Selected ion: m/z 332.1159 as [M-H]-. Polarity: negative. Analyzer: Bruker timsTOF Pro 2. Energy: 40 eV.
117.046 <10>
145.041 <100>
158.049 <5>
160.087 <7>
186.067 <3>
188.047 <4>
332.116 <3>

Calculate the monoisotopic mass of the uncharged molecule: 333.1226. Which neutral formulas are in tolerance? C11H21F2NO8 (-1.0 ppm), C18H15N5O2 (+1.8 ppm), C10H25ClFN5S2 (+2.3 ppm), C11H25Cl2N3O4 (+2.9 ppm); 57 CHNOPSFCl formulas within 10 ppm. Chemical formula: C18H15N5O2. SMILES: O=C(NCCc1ccc2[nH]ncc2c1)c1n[nH]c2ccccc2c1=O.
